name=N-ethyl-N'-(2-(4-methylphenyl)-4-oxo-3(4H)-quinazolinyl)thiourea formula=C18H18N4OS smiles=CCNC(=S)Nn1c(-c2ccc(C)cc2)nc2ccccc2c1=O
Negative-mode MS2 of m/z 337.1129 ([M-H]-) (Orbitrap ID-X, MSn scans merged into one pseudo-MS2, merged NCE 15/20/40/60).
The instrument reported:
above 30% of base peak: 235.0876 [C15H11N2O-], 234.0798 [C15H10N2O-]. 5-30%: 41.9984 [CNO-], 71.9786 [CN2S-], 220.0641 [C14H8N2O-]. below 5%: 101.0175 [C3H5N2S-], 116.0507, 69.0457.
